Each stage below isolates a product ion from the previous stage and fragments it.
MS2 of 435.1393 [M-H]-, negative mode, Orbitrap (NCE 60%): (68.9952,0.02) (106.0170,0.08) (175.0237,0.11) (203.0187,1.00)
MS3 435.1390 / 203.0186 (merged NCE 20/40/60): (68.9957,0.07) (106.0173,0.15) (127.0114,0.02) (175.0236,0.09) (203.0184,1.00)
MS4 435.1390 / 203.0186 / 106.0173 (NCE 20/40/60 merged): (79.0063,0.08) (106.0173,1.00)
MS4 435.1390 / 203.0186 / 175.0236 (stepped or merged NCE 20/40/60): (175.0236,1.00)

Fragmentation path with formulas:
C19H18F3N6O3-, minus C13H16N2O2 gives C6H2F3N4O-, minus CO gives C5H2F3N4-
What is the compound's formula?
C19H19F3N6O3
Any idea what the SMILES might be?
c1cccc(NC(=O)N2CCC(COc3ccc4nnc(C(F)(F)F)n4n3)C2)c1OC
